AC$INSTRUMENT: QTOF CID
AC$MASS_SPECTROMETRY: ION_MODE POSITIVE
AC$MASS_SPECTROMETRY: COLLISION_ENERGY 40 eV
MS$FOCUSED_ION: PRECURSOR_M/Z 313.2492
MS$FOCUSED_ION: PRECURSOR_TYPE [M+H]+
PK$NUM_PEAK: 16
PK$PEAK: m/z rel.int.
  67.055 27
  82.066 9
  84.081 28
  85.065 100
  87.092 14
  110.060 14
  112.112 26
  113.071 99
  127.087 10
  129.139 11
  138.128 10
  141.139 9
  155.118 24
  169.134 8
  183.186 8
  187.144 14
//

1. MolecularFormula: C17H32N2O3
2. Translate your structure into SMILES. CC(C)C(OCC1CCCO1)C(=O)N1CC(C)C(N(C)C)C1
